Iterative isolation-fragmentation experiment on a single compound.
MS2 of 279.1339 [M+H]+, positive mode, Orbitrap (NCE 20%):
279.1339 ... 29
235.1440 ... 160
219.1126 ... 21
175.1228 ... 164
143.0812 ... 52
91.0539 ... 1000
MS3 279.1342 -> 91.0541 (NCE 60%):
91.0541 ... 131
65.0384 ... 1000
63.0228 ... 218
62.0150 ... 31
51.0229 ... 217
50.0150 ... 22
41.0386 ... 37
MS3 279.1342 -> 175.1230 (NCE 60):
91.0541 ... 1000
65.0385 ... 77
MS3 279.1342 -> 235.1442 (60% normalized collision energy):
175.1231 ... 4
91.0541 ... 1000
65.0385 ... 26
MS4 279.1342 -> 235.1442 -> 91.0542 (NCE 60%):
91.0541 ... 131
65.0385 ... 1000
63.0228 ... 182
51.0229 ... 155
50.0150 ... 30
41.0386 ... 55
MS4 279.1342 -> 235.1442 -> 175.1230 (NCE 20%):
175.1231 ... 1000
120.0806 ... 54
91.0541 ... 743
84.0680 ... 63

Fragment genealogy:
C14H19N2O4+ -(C7H12N2O4)-> C7H7+
C14H19N2O4+ -(C3H4O4)-> C11H15N2+
C14H19N2O4+ -(CO2)-> C13H19N2O2+ -(C6H12N2O2)-> C7H7+
C14H19N2O4+ -(CO2)-> C13H19N2O2+ -(C2H4O2)-> C11H15N2+
Which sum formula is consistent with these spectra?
C14H18N2O4
Give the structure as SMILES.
COC(=O)C1CNCCN1C(=O)OCc1ccccc1
